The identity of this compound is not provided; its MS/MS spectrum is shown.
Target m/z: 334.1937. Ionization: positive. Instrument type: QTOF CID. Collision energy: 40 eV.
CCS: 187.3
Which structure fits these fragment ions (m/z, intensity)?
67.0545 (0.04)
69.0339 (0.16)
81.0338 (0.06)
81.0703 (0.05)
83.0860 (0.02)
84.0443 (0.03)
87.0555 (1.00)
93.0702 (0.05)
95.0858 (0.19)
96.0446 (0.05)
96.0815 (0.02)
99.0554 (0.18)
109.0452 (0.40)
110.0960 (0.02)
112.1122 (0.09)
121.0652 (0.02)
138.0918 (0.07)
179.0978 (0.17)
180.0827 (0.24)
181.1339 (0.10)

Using [M+H]+, the arithmetic 334.1937 - 1.0073 gives 333.1864 Da for M.
Accurate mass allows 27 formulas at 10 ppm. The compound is C18H24FN3O2 (+3.5 ppm, 8 rings plus double bonds).
Fragment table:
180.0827 C10H11FNO+, loss of C8H14N2O
109.0452 C7H6F+, loss of C11H19N3O2; fluorobenzyl
99.0554 C4H7N2O+, loss of C14H18FNO
95.0858 C7H11+, loss of C11H14FN3O2
87.0555 C3H7N2O+, loss of C15H18FNO
Here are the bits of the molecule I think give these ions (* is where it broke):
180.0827 *CCNC(=O)Cc1cccc(F)c1
109.0452 *Cc1cccc(F)c1
99.0554 *CC(=O)NCCN*
95.0858 *CC1C(C*)C1(C)C
Formula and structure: C18H24FN3O2; C12CN(C(=O)NCCNC(=O)Cc3cccc(F)c3)CC1C2(C)C
A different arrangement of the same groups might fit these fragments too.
